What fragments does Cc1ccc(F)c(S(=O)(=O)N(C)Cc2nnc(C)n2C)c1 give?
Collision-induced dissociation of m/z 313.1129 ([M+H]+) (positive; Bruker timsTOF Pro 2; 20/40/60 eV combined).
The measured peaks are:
83.0301 48
98.0721 54 C4H8N3+
109.0456 201 C7H6F+
110.0719 419
111.0794 199
125.0830 97
137.0518 33
139.0985 40
173.0075 112 C7H6FO2S+
216.0497 31 C9H11FNO2S+
313.1133 999 C13H18FN4O2S+
Ion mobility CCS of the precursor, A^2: 168.0
